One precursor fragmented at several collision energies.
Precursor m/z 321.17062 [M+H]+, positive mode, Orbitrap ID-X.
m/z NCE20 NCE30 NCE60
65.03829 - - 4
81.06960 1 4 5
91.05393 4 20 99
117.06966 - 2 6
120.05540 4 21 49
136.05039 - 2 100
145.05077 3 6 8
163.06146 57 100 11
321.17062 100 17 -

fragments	163.06146 C7H7N4O+, 120.05540 C6H6N3+, 91.05393 C7H7+
formula	C19H20N4O
smiles	O=C(NCC1(Cc2ccccc2)CCC1)c1nccn2ccnc12
